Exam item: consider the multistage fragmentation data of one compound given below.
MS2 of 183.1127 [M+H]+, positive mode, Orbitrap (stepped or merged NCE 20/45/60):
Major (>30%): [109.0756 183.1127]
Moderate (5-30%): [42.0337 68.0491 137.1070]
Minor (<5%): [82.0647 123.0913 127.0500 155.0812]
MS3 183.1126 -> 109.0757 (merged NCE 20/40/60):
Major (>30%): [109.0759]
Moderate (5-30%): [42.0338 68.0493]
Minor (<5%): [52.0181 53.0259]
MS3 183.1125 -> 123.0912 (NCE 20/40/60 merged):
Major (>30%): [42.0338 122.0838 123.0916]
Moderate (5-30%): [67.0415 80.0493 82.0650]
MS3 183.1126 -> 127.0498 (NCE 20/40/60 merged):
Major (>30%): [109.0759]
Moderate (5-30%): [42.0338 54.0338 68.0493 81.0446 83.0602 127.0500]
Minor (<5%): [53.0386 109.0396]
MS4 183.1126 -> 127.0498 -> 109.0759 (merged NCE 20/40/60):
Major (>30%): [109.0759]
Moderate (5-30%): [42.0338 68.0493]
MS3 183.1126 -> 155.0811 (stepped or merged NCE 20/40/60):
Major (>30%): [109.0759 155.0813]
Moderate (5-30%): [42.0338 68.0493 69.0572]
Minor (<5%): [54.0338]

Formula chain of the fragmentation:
C9H15N2O2+ -(C3H6O2)-> C6H9N2+
C9H15N2O2+ -(C2H4O2)-> C7H11N2+
C9H15N2O2+ -(C4H8)-> C5H7N2O2+
C9H15N2O2+ -(C2H4)-> C7H11N2O2+
Formula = C9H14N2O2
Smiles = CCn1nc(C)c(CC(=O)O)c1C
